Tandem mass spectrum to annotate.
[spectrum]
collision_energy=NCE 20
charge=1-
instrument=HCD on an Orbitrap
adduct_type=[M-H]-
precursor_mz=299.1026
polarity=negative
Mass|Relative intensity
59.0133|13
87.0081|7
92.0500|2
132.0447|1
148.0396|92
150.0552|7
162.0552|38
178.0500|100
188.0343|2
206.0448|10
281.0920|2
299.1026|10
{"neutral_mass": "300.1110", "formula": "C16H16N2O4", "rdbe": "10", "smiles": "O=C(Nc1ccccc1)C(O)C(O)C(=O)Nc1ccccc1"}
